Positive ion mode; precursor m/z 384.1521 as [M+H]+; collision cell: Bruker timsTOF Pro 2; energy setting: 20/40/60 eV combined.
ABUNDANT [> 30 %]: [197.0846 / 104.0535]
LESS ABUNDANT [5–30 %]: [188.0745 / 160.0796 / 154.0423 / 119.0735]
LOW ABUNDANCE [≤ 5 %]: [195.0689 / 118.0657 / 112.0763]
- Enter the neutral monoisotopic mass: 383.1434
- Which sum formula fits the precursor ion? C18H27ClN3O2S+
- Major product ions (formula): 197.0846 C10H14ClN2+, 188.0745 C8H14NO2S+, 160.0796 C7H14NOS+, 154.0423 C8H9ClN+, 104.0535 C4H10NS+
- What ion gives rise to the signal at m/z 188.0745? C8H14NO2S+
- Neutral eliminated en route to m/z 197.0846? C8H13NO2S
- Molecular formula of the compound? C18H26ClN3O2S
- Rings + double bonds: 7
- Notes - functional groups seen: amide, aniline nitrogen, thioether, benzene ring, piperazine, aryl chloride
- SMILES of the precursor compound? CCC(=O)NC(CCSC)C(=O)N1CCN(c2cccc(Cl)c2)CC1
